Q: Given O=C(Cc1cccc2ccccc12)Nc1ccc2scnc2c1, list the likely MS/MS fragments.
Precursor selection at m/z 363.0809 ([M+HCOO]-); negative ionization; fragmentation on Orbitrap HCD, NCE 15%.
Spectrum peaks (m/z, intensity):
Mz:44.998; rel:6 | Mz:141.070; rel:11 | Mz:317.075; rel:100
